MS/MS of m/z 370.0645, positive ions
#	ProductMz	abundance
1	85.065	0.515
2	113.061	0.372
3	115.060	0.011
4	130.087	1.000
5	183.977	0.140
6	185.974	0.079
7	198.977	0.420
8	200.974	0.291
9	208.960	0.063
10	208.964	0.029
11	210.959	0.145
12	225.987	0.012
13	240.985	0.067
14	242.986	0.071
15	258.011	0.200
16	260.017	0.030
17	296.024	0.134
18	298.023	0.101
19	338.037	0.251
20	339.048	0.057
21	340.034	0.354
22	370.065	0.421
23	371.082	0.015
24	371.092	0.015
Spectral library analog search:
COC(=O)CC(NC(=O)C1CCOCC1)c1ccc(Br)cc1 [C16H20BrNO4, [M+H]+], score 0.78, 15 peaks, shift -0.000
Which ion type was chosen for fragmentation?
[M+H]+
Empirical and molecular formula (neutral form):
C16H20BrNO4
Which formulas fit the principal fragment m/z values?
338.037 C15H17BrNO3+; 258.011 C10H13BrNO2+; 240.985 C10H10BrO2+; 198.977 C8H8BrO+; 183.977 C7H7BrN+; 130.087 C6H12NO2+; 113.061 C6H9O2+; 85.065 C5H9O+
Mass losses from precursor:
CH4O (methanol) to 338.037
Structure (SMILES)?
COC(=O)CC(NC(=O)C1CCOCC1)c1cccc(Br)c1
Instrument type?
Bruker timsTOF Pro 2
CE:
20 eV
CCS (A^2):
178.4
